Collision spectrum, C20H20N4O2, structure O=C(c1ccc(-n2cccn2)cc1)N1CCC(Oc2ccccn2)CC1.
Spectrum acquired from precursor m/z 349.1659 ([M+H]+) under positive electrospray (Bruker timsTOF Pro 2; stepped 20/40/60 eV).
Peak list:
<171.0560, 100>(C10H7N2O+) <254.1294, 22>(C15H16N3O+) <143.0611, 15>(C9H7N2+) <116.0502, 9>(C8H6N+) <142.0532, 3>(C9H6N2+) <117.0473, 3> <96.0451, 2>(C5H6NO+)
CCS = 185.3
